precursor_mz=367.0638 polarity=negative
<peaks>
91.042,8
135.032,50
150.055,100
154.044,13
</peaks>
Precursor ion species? [M+Cl]-
Neutral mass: 332.0943
Possible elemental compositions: C15H16N4O3S (+0.3 ppm), C15H13F5N2O (-1.2 ppm), C23H12N2O (-1.7 ppm), C10H23Cl2N4O2P (+2.5 ppm); 41 CHNOPSFCl formulas within 5 ppm
MolecularFormula: C15H16N4O3S
Formula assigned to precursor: C15H16ClN4O3S-
Formula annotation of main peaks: 135.032 C5H3N4O-, 91.042 C6H5N-
Annotation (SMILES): COC(=O)c1ccc(NC(=O)Nc2c3c(nn2C)CSC3)cc1
Instrument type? Orbitrap ID-X
CE: 60% (normalized)
